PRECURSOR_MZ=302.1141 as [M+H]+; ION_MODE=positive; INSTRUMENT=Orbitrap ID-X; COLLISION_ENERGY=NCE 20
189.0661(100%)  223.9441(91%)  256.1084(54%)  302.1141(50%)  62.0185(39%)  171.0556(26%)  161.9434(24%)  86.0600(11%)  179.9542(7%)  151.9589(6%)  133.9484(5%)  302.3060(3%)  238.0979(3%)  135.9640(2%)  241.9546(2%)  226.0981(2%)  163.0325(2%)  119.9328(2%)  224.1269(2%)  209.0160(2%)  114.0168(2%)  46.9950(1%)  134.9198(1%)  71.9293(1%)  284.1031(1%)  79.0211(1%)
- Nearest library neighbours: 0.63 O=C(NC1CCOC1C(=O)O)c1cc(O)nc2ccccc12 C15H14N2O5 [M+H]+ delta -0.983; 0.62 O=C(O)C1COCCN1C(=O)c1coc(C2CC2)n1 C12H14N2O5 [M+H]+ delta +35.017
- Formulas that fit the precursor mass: C15H21ClFNS (+0.3 ppm), C15H15N3O4 (+1.9 ppm), C12H16FN3O5 (-1.9 ppm), C12H19ClF3NO2 (+3.9 ppm); 19 CHNOPSFCl formulas within 5 ppm
- Identify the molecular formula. C15H15N3O4
- Which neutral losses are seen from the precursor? CH2O2 (formic acid (or H2O + CO)) to 256.1084
- What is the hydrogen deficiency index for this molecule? 10
- Propose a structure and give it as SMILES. O1CCC(NC(=O)c2ccn(-c3ccccc3)n2)(C(=O)O)C1
